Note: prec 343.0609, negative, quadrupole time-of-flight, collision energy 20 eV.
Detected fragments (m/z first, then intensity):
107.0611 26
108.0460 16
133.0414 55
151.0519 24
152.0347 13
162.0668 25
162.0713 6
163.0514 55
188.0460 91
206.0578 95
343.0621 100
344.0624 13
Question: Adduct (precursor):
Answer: [M-H]-
Question: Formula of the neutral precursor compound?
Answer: C16H13ClN4O3
Question: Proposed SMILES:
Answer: Cc1ccc(C(=O)NCc2nc(-c3ccc(Cl)cc3)no2)c(=O)[nH]1
